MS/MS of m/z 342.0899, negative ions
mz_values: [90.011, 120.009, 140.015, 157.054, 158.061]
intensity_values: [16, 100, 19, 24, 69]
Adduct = [M-H]-
Neutral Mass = 343.0968
Formula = C17H14FN3O4
Fragments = 158.061 C10H8NO-; 157.054 C10H7NO-; 140.015 C6H3FNO2-; 120.009 C6H2NO2-
Groups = amide, lactam, nitro, benzene ring, aryl fluoride
Smiles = O=C1Cc2cc(C(C)NC(=O)c3ccc([N+](=O)[O-])cc3F)ccc2N1
Name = 2-fluoro-4-nitro-N-[1-(2-oxo-2,3-dihydro-1H-indol-5-yl)ethyl]benzamide
Instrument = Bruker timsTOF Pro 2
Collision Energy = 60 eV
Ccs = 183.8
